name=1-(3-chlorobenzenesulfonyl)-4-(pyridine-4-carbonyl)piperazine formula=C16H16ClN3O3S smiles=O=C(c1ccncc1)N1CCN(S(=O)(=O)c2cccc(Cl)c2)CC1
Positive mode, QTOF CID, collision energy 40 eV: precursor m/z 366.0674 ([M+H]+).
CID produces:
strong (>30%): 79.042 [C5H5N+] 107.037 366.067 [C16H17ClN3O3S+]
medium (5-30%): 85.076 [C4H9N2+] 190.098 [C10H12N3O+]
weak (<5%): 106.029 [C6H4NO+] 136.064 149.071 [C8H9N2O+]
